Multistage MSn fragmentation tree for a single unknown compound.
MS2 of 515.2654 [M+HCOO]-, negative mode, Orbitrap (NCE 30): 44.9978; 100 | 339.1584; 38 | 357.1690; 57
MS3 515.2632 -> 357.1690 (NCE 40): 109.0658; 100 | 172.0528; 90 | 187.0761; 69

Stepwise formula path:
C29H39O8- -(C8H14O3)-> C21H25O5-
1. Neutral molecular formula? C28H38O6
2. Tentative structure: CC12C=CC(=O)C=C1CCC1C2C(O)CC2(C)C1CC1OC(C3CCCCC3)OC12C(=O)CO
3. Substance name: Desisobutyrylciclesonide
